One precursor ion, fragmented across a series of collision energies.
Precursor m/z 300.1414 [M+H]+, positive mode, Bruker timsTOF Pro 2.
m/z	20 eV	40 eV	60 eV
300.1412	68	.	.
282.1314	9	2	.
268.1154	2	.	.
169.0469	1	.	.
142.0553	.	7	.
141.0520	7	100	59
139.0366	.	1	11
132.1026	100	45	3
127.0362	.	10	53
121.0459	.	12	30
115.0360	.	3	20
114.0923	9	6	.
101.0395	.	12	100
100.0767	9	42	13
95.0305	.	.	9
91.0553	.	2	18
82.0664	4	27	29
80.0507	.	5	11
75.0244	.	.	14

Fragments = 141.0520 C8H7F2+; 139.0366 C8H5F2+; 132.1026 C6H14NO2+; 127.0362 C7H5F2+; 115.0360 C6H5F2+; 100.0767 C5H10NO+; 82.0664 C5H8N+
Formula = C15H19F2NO3
Smiles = O(C)C1CC(CO)N(C(=O)CCc2cccc(F)c2F)C1
